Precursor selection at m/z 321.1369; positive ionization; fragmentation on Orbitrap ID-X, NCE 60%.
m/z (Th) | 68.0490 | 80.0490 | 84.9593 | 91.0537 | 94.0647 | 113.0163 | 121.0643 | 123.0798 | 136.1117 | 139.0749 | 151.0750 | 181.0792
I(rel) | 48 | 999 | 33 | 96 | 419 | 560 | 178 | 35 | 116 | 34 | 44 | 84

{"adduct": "[M+H]+", "formula": "C15H20N4O2S", "smiles": "CC(C)CC(C(=O)Nc1nc(CC(N)=O)cs1)n1cccc1"}
